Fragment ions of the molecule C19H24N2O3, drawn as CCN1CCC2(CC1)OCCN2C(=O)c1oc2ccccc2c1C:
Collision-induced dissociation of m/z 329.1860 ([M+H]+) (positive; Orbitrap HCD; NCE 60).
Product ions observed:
57.070:3, 58.065:10, 103.054:3, 159.043:100, 160.039:3, 202.086:24
